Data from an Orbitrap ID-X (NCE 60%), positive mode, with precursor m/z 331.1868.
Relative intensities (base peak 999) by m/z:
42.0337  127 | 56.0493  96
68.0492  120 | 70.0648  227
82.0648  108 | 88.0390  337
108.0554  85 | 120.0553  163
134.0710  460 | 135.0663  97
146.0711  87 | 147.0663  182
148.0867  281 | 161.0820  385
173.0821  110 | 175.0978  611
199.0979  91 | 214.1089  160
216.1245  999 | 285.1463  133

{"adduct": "[M+H]+", "neutral_mass": "330.1804", "formula": "C16H22N6O2", "fragments": "216.1245 C11H14N5+; 175.0978 C9H11N4+; 134.0710 C7H8N3+", "groups": "carbamate; piperazine; pyrazole", "smiles": "CCOC(=O)N1CCN(c2nccnc2-n2nc(C)cc2C)CC1"}
